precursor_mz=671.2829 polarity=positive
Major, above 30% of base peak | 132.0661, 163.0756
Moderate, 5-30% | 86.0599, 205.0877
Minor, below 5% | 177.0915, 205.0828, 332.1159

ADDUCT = [2M+H]+
FORMULA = C17H21NO6
RDBE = 8
GROUPS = carboxylic acid, amide, benzene ring, morpholine
SMILES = O=C(O)C1COCCN1C(=O)CCc1ccc2c(c1)OCCCO2
INSTRUMENT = Bruker timsTOF Pro 2
COLLISION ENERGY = 60 eV
CCS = 246.4
